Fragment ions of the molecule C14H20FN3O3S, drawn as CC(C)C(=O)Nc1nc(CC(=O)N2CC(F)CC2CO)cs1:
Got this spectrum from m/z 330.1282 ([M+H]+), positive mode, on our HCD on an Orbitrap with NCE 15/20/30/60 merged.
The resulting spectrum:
dominant (>30%): 102.0711 [C5H9FN+] 113.0164 [C4H5N2S+] 312.1177 [C14H19FN3O2S+] 330.1279 [C14H21FN3O3S+] | intermediate (5-30%): 41.0384 [C3H5+] 43.0540 [C3H7+] 56.0492 [C3H6N+] 82.0647 [C5H8N+] 120.0817 [C5H11FNO+] 141.0113 [C5H5N2OS+] 229.0643 242.0758 [C10H13FN3OS+]
